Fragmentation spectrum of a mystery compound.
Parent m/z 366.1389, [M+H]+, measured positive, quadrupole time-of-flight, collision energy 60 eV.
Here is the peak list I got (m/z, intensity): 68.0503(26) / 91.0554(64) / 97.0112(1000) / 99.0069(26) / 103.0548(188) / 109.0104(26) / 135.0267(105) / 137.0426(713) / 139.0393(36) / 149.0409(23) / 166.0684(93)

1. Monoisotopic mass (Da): 365.1310
2. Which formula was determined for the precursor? C19H20N5OS+
3. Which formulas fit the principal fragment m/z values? 137.0426 C8H9S+, 135.0267 C8H7S+, 97.0112 C5H5S+
4. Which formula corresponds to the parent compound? C19H19N5OS
5. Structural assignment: Cn1c(=O)c2ccccc2n2c(CN3CCCC3c3ccsc3)nnc12
